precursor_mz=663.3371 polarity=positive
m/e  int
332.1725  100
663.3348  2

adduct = [2M+H]+
formula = C16H21N5O3
precursor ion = C32H43N10O6+
fragments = 332.1725 C16H22N5O3+
rdbe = 9
instrument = Bruker timsTOF Pro 2
collision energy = 20 eV
ccs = 251.1
